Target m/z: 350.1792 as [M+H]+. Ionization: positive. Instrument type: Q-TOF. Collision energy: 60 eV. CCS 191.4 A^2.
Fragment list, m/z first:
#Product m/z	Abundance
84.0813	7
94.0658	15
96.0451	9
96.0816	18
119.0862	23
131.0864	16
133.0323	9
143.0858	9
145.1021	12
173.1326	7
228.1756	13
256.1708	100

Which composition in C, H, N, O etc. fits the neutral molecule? C19H27NO3S. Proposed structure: Cc1cc(C)cc(C2CCN(C(=O)CC3CCS(=O)(=O)C3)CC2)c1.
